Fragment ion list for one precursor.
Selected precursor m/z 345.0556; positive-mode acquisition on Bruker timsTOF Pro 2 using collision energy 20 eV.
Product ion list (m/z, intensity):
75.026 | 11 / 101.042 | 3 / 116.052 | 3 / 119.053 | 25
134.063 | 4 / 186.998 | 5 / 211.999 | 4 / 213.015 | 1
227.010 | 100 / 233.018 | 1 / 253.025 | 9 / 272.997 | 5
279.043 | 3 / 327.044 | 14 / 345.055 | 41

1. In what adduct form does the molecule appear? [M+H]+
2. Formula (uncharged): C11H15F3N2O3S2
3. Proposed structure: CSC(CO)C(C)NS(=O)(=O)c1cccnc1C(F)(F)F
4. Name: N-[4-hydroxy-3-(methylsulfanyl)butan-2-yl]-2-(trifluoromethyl)pyridine-3-sulfonamide
